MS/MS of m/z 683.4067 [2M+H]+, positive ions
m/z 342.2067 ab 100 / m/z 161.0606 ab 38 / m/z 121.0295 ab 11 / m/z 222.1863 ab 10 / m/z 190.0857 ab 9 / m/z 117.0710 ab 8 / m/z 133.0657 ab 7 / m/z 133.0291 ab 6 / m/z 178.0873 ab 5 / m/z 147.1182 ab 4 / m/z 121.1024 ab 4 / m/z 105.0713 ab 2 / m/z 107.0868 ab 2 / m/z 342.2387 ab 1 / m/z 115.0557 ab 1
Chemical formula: C21H27NO3. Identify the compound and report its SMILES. O=C(c1ccccc1OC1CC1)N1CC2(CCC2)C1C1CCOCC1. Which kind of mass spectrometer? Bruker timsTOF Pro 2. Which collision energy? stepped 20/40/60 eV. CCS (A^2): 254.9.
